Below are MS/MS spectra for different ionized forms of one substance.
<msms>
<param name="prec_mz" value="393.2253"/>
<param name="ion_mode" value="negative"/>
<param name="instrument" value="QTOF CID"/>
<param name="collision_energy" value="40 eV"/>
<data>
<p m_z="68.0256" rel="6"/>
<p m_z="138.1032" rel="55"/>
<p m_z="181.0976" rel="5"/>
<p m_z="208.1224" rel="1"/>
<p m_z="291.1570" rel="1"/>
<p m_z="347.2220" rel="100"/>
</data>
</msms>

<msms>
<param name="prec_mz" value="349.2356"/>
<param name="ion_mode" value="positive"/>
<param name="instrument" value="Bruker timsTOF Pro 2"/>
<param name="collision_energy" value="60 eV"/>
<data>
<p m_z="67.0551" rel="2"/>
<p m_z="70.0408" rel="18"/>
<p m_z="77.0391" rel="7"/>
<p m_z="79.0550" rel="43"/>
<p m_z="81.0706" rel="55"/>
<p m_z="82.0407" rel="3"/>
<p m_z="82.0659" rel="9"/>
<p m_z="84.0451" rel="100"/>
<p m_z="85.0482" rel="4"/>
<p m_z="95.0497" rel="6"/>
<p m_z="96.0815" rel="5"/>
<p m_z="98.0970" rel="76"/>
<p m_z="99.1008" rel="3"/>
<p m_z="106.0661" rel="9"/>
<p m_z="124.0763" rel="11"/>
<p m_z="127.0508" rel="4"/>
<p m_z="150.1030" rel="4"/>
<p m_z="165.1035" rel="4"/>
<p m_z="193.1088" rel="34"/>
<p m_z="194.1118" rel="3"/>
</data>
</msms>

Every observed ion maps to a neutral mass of 348.2271 from 393.2253 as [M+HCOO]-; 348.2283 from 349.2356 as [M+H]+.
1. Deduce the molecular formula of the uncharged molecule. C17H28N6O2
2. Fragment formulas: from the [M+HCOO]- precursor, 347.2220 C17H27N6O2-; 181.0976 C9H13N2O2-; 138.1032 C7H12N3-; 68.0256 C2H2N3-
3. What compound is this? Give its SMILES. CC(C)(C)N1CC(NC(=O)N2CCC(Cn3cncn3)CC2)CC1=O
